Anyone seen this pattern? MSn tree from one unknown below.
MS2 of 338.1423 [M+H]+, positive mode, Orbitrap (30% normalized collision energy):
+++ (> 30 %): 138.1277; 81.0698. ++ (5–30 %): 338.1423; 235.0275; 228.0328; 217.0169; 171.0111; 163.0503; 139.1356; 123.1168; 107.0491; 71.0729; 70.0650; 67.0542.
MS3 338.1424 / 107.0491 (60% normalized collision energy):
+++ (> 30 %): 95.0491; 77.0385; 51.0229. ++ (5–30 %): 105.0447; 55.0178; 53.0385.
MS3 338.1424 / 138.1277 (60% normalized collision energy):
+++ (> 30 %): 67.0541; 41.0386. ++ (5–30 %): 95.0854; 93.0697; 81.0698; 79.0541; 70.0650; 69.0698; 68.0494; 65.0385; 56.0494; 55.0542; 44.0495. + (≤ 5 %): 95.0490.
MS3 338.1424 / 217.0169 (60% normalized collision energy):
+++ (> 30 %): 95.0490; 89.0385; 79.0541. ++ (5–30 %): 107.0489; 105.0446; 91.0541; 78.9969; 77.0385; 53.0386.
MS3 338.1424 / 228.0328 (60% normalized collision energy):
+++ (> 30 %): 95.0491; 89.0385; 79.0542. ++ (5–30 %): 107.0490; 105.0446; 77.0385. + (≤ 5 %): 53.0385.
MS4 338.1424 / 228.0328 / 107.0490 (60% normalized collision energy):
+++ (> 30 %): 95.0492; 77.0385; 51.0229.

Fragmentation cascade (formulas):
C17H24NO4S+, minus C10H17NO3S gives C7H7O+
C17H24NO4S+, minus C8H8O4S gives C9H16N+
C17H24NO4S+, minus C8H14 gives C9H10NO4S+, minus C2H3NO3S gives C7H7O+
{"formula": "C17H23NO4S", "smiles": "N1(S(=O)(=O)c2cccc(CC(=O)O)c2)CCC(C2CCCC2)C1"}
